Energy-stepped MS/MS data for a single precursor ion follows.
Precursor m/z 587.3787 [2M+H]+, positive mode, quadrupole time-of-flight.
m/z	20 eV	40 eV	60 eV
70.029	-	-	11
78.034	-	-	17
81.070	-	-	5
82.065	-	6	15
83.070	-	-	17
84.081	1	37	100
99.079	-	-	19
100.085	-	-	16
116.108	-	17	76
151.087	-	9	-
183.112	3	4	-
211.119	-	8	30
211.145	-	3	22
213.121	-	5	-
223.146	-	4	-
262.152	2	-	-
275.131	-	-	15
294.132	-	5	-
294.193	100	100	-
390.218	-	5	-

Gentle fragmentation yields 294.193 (C14H24N5O2+) as the main ion, while stronger fragmentation makes 84.081 (C5H10N+) the main ion.
1. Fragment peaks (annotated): 294.193 C14H24N5O2+, 211.119 C9H15N4O2+, 116.108 C6H14NO+, 99.079 C6H11O+, 84.081 C5H10N+, 82.065 C5H8N+, 78.034 C5H4N+, 70.029 C3H4NO+
2. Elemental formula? C14H23N5O2
3. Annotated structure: CC(NC(=O)c1cn(C2CCNCC2)nn1)C1CCCO1
